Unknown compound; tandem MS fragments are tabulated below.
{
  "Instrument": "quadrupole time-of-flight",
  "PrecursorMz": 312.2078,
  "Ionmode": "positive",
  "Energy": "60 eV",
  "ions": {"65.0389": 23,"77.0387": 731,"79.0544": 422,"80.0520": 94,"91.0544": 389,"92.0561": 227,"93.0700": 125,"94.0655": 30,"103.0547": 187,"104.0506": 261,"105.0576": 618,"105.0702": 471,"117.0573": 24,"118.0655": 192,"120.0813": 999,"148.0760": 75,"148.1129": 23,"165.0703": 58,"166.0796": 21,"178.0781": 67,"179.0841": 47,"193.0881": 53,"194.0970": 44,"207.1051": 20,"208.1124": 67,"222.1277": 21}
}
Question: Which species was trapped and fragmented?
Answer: [M+H]+
Question: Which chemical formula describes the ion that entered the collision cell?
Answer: C19H26N3O+
Question: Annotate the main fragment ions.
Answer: 120.0813 C8H10N+, 118.0655 C8H8N+, 105.0702 C8H9+, 105.0576 C7H7N+, 104.0506 C7H6N+, 91.0544 C7H7+, 79.0544 C6H7+, 77.0387 C6H5+
Question: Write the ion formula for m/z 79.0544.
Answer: C6H7+
Question: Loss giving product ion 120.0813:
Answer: C11H16N2O
Question: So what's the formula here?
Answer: C19H25N3O
Question: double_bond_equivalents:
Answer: 9
Question: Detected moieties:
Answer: amide, tertiary amine, aniline nitrogen, benzene ring
Question: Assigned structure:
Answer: CN(C)Cc1ccccc1CNC(=O)c1cccc(N(C)C)c1
Question: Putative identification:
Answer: 3-(dimethylamino)-N-({2-[(dimethylamino)methyl]phenyl}methyl)benzamide
